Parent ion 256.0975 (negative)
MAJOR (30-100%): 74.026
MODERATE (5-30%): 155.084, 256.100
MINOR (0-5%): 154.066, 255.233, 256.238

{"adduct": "[M-H]-", "neutral_mass": "257.1052", "formula": "C15H15NO3", "precursor_ion": "C15H14NO3-", "fragments": "154.066 C11H8N-; 74.026 C2H4NO2-", "diagnostic_ions": "74.026 = glycinate", "smiles": "C(=O)(O)CNC(=O)C(C)c1ccc2ccccc2c1", "instrument": "Bruker timsTOF Pro 2", "collision_energy": "20 eV", "ccs": "171.4"}
